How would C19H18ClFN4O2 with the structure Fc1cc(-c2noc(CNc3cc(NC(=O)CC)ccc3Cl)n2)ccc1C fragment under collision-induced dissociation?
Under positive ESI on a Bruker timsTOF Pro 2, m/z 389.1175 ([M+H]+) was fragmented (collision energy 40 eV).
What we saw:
119.061=2; 120.069=2 <C7H8N2+>; 127.019=3; 151.067=7 <C8H8FN2+>; 155.038=57; 211.064=100 <C10H12ClN2O+>
CCS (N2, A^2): 185.5
